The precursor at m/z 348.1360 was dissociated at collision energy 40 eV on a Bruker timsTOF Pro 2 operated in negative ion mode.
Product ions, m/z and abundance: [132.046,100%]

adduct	[M-H]-
candidate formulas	C14H25Cl2N5O (-1.0 ppm), C20H19N3O3 (+1.8 ppm), C10H17F2N9O3 (+3.0 ppm), C15H28ClN3S2 (+5.6 ppm), C9H25ClFN7O2S (-8.7 ppm); 65 CHNOPSFCl formulas within 10 ppm
formula	C20H19N3O3
fragments	132.046 C8H6NO-
groups	amide; lactam; benzene ring; pyridine; furan
smiles	Cc1ccc2oc(C(=O)Nc3cccc(CN4CCCC4=O)c3)cc2n1
name	5-methyl-N-{3-[(2-oxopyrrolidin-1-yl)methyl]phenyl}furo[3,2-b]pyridine-2-carboxamide
